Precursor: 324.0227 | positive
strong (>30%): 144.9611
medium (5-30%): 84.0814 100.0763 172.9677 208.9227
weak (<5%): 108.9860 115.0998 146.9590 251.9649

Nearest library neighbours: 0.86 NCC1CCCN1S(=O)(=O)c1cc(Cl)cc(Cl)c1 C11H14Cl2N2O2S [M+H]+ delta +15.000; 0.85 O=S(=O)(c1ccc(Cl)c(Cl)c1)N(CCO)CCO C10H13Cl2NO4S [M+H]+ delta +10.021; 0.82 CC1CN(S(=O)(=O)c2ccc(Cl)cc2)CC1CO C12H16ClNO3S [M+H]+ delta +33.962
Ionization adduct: [M+H]+
Exact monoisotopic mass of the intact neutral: 323.0150
Molecular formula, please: C12H15Cl2NO3S
What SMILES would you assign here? CCC1CN(S(=O)(=O)c2cc(Cl)cc(Cl)c2)CCO1
Instrument: Bruker timsTOF Pro 2
Collision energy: 40 eV
